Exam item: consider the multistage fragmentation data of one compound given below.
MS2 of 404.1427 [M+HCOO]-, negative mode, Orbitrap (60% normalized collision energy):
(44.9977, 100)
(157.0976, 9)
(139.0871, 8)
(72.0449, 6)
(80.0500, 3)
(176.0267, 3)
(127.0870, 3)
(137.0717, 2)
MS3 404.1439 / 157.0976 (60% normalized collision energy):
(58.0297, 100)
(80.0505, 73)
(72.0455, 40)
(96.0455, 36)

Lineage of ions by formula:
C17H21F3N3O5-, minus C10H8F3NO3 gives C7H13N2O2-
Which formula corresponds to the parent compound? C16H20F3N3O3. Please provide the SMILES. CNC(=O)CC1CN(C(=O)NCc2cccc(C(F)(F)F)c2)CC1O.
